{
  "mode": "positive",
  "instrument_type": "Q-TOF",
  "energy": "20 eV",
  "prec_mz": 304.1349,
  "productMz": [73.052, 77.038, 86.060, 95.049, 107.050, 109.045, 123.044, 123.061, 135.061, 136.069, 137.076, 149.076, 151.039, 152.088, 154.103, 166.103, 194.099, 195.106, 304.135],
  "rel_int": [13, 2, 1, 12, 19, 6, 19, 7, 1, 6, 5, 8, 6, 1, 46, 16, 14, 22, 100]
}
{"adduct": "[M+H]+", "formula": "C17H18FNO3", "fragments": "195.106 C11H14FNO+; 166.103 C10H13FN+; 154.103 C9H13FN+; 123.044 C7H7O2+; 107.050 C7H7O+", "smiles": "O=C(COc1ccccc1O)NCCCc1cccc(F)c1"}
